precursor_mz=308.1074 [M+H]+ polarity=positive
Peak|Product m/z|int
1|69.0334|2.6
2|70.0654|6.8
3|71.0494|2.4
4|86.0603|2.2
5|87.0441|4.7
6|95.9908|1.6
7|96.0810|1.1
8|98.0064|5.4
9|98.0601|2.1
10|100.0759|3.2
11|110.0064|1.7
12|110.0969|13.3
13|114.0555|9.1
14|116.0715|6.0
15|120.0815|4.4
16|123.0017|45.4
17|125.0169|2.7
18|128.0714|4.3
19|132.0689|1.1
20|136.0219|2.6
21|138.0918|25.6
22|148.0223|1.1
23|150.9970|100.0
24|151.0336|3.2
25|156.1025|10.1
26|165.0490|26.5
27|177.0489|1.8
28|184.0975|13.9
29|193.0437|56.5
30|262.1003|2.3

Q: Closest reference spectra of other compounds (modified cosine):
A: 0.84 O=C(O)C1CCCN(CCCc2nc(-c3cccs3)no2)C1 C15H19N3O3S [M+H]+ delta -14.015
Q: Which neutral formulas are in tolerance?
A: C9H20F3N3OS2 (+0.4 ppm), C9H12F3N7O2 (-1.1 ppm), C22H13NO (+1.3 ppm), C14H17N3O3S (+3.5 ppm), C14H20ClF2NS (+9.2 ppm); 49 CHNOPSFCl formulas within 10 ppm
Q: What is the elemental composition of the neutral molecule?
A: C14H17N3O3S
Q: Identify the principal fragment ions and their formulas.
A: 193.0437 C9H9N2OS+; 150.9970 C6H3N2OS+; 123.0017 C5H3N2S+
Q: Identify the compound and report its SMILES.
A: O=C(O)C1CCCN1CCCc1nc(-c2cccs2)no1
Q: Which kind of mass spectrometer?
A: Bruker timsTOF Pro 2
Q: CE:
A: 40 eV
Q: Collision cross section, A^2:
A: 165.1
